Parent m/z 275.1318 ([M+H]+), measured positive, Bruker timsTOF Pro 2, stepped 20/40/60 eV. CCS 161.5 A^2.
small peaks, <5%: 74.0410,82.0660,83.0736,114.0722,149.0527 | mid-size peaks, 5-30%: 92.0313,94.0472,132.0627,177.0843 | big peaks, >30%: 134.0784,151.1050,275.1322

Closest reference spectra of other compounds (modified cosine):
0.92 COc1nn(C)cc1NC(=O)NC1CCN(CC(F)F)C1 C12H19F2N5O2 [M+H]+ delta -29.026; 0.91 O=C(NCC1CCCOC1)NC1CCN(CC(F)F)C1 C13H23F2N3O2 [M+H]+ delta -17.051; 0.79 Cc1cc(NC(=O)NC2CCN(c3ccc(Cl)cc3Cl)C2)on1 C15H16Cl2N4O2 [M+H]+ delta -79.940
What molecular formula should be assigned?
C11H16F2N4O2
Label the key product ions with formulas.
177.0843 C7H11F2N2O+, 151.1050 C6H13F2N2+, 149.0527 C5H7F2N2O+, 134.0784 C6H10F2N+, 132.0627 C6H8F2N+, 94.0472 C3H6F2N+, 92.0313 C3H4F2N+
Which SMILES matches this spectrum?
Cc1nocc1NC(=O)NC1CCN(CC(F)F)C1
Can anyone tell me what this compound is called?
1-[1-(2,2-difluoroethyl)pyrrolidin-3-yl]-3-(3-methyl-1,2-oxazol-4-yl)urea
